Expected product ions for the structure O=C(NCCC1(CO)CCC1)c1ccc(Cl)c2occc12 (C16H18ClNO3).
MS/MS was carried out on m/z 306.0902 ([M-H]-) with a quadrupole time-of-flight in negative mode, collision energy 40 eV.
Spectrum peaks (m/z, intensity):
Ion m/z                   relative abundance (%)    label
=============================================================================
126.092                   6                         C7H12NO-
150.996                   100                       C8H4ClO-
194.002                   14                        C9H5ClNO2-
270.113                   2                         C16H16NO3-
278.060                   4                         C14H13ClNO3-
Ion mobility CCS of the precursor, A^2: 173.9
